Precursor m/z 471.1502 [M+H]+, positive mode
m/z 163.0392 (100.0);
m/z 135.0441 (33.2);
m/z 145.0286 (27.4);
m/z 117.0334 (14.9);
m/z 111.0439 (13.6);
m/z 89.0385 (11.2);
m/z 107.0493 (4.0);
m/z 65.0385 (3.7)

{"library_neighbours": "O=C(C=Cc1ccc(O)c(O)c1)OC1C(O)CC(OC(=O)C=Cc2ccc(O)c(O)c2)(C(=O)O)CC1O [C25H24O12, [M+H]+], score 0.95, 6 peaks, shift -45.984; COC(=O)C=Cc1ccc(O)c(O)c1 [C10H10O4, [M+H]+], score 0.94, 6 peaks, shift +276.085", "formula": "C21H26O12", "rdbe": "9", "class": "Cinnamic acids and derivatives / Hydroxycinnamic acids and derivatives", "groups": "ester, phenol, alcohol, glycoside, benzene ring", "smiles": "O=C(C=Cc1ccc(O)c(O)c1)OC1C(O)C=CC(OC2OC(CO)C(O)C(O)C2O)C1O", "instrument": "Orbitrap ID-X", "collision_energy": "60% (normalized)"}
